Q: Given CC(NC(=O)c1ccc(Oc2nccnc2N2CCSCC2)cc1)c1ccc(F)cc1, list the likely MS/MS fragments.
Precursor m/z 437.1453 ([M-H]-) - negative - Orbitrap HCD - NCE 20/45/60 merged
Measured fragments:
41.998:8 95.029:8 136.050:100 149.027:9 164.051:6 196.053:71 242.060:8 437.143:57
